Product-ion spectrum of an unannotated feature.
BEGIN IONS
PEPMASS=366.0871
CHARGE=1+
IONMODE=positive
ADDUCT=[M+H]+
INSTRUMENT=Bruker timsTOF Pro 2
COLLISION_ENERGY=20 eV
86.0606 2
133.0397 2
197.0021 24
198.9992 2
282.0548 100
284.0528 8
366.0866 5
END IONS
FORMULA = C14H15N5O5S
SMILES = Cc1noc(C2CC(O)CN2S(=O)(=O)c2ccc3[nH]c(=O)[nH]c3c2)n1
